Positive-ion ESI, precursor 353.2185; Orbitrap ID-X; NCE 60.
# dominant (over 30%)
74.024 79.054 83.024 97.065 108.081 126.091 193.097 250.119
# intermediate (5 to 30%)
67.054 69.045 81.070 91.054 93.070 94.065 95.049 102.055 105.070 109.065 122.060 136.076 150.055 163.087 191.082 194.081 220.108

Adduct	[M+H]+
Neutral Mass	352.2111
Precursor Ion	C17H29N4O4+
Fragments	250.119 C12H16N3O3+; 193.097 C10H13N2O2+; 150.055 C8H8NO2+; 126.091 C7H12NO+; 108.081 C7H10N+; 97.065 C6H9O+; 83.024 C3H3N2O+; 79.054 C6H7+
Formula	C17H28N4O4
Rdbe	6
Class	Organoheterocyclic compounds > Pyrrolidines
Groups	urea; pyrrolidine
Smiles	O=C(NCCCOCC)N1CC(c2nc(C)no2)C2(CCOCC2)C1
